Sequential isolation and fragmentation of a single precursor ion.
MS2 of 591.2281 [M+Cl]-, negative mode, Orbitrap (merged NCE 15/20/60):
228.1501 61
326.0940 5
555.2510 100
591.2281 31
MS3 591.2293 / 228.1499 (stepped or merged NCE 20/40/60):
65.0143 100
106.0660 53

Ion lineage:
C31H33ClFN6O3-, minus C17H15ClFN3O3 gives C14H18N3-
{"formula": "C31H33FN6O3", "class": "Organoheterocyclic compounds > Azoles > Pyrazoles", "smiles": "Cc1ccc(-n2nc(C(C)(C)C)cc2NC(=O)NCc2cc(F)ccc2Oc2ccc3c(cnn3CCO)c2)cc1", "name": "Pexmetinib"}
